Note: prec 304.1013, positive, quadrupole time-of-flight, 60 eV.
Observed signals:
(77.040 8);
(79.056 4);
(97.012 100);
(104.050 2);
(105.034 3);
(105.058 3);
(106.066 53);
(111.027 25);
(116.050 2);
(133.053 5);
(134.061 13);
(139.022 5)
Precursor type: [M+H]+
What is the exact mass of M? 303.0929
Composition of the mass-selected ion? C16H18NO3S+
Identify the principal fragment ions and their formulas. 134.061 C8H8NO+, 111.027 C6H7S+, 106.066 C7H8N+, 97.012 C5H5S+, 77.040 C6H5+
Give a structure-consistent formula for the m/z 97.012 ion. C5H5S+
Neutral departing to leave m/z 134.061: C8H10O2S
Are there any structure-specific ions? 77.040 = phenyl
Which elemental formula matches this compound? C16H17NO3S
rdbe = 9
Moieties: ester, amide, methoxy, benzene ring, thiophene
Can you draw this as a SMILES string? COC(=O)Cc1ccccc1NC(=O)CCc1ccsc1
